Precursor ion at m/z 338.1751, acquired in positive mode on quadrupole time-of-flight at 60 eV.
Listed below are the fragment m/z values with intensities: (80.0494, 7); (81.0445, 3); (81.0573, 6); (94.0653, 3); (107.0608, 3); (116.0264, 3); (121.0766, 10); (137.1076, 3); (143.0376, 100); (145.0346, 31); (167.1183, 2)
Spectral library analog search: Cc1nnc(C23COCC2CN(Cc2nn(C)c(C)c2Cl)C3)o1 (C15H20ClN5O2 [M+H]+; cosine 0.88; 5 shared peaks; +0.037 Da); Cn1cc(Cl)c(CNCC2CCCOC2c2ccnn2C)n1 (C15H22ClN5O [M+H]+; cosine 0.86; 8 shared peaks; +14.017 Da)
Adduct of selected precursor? [M+H]+
Provide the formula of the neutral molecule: C16H24ClN5O
Product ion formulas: 143.0376 C6H8ClN2+, 121.0766 C7H9N2+, 94.0653 C6H8N+, 81.0573 C5H7N+, 80.0494 C5H6N+
Structure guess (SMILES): CCn1nccc1C1OCCC1CNCc1nn(C)c(C)c1Cl
